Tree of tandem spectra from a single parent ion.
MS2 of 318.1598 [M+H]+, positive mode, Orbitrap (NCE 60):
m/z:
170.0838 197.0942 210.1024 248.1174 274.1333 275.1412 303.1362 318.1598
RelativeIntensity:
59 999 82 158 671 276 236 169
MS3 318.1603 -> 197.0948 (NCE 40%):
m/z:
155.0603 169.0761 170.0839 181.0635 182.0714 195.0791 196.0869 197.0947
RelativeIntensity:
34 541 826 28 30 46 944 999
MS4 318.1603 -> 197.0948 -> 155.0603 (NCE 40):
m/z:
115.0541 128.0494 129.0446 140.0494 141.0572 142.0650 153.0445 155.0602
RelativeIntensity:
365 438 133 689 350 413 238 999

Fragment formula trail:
C20H20N3O+ -(C8H9O)-> C12H11N3+ -(C2H4N)-> C10H7N2+
Suggest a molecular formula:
C20H19N3O
SMILES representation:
COc1ccc(N2C(C)=Nc3ccc(C)c4nc(C)cc2c34)cc1
What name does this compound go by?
3-(4-methoxyphenyl)-2,5,7-trimethyl-3H-pyrido[4,3,2-de]quinazoline
